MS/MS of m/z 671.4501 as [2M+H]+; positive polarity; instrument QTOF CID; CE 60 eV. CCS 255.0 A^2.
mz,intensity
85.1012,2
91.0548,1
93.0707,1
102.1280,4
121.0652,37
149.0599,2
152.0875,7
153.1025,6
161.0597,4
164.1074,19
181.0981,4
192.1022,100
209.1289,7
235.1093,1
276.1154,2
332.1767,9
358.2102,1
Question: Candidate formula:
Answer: C18H29N3O3
Question: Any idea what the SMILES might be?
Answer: CCC(NC(=O)NCc1cccc(OCC(=O)N(C)C)c1)C(C)C
